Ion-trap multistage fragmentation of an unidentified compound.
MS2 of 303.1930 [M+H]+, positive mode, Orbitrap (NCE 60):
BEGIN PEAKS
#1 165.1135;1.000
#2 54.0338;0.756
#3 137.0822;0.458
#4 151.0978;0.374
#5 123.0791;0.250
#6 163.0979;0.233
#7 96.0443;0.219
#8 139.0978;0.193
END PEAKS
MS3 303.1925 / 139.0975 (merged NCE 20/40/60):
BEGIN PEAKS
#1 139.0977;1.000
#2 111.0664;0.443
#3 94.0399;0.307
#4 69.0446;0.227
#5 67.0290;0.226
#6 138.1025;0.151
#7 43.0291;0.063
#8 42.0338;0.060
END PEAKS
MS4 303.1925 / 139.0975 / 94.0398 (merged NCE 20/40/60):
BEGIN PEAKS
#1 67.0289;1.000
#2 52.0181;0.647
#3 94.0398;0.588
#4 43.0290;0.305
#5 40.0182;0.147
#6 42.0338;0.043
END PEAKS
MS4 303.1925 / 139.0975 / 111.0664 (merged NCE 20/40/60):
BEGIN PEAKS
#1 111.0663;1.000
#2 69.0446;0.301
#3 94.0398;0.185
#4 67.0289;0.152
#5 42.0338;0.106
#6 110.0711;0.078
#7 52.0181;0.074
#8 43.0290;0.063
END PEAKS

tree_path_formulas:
C15H23N6O+, minus C9H12N2O gives C6H11N4+, minus C2H7N gives C4H4N3+
C15H23N6O+, minus C9H12N2O gives C6H11N4+, minus C2H4 gives C4H7N4+
FORMULA	C15H22N6O
SMILES	CCNc1nccc(N2CCN(Cc3cnoc3C)CC2)n1
